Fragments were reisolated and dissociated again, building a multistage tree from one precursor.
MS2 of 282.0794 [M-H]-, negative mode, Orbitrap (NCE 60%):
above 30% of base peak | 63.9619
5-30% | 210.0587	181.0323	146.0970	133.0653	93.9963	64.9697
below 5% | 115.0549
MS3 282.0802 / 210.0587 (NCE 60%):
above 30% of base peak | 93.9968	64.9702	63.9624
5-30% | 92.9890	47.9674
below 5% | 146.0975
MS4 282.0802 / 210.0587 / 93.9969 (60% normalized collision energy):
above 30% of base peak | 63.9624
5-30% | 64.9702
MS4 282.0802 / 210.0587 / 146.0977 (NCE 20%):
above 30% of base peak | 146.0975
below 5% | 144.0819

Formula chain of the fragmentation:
C13H16NO4S-, minus C3H4O2 gives C10H12NO2S-, minus C9H8 gives CH4NO2S-
formula	C13H17NO4S
smiles	CC(C(=O)O)N(C)S(=O)(=O)c1ccc2c(c1)CCC2
